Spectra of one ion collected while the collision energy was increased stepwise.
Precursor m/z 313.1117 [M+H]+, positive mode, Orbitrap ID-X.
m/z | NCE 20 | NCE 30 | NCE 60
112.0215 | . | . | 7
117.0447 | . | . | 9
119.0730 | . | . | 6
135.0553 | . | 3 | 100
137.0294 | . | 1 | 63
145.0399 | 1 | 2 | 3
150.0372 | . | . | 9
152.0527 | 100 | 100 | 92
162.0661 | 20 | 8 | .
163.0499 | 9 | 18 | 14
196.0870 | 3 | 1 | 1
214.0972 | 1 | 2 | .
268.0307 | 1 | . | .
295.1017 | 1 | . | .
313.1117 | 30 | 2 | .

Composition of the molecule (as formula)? C16H16N4OS
Identify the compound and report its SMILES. Cc1csc(C2CCCN2C(=O)c2ccc3cc[nH]c3n2)n1
